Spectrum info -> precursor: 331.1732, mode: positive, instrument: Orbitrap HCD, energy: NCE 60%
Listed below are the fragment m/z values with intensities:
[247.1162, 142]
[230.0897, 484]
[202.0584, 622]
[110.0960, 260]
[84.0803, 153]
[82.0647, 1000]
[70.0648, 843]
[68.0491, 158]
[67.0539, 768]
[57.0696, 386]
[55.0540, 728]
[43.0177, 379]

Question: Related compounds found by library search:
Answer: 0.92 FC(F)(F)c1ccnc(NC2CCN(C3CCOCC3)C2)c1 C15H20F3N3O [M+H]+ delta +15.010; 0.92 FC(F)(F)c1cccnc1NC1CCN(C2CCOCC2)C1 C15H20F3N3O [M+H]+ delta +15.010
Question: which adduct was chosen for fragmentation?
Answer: [M+H]+
Question: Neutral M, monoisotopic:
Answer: 330.1667
Question: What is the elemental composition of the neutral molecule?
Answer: C15H21F3N4O
Question: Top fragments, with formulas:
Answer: 230.0897 C10H11F3N3+; 202.0584 C8H7F3N3+; 82.0647 C5H8N+; 70.0648 C4H8N+; 67.0539 C5H7+; 57.0696 C4H9+; 55.0540 C4H7+; 43.0177 C2H3O+
Question: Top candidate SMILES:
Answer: Cc1nc(NC2CCN(C3CCOCC3)C2)cc(C(F)(F)F)n1
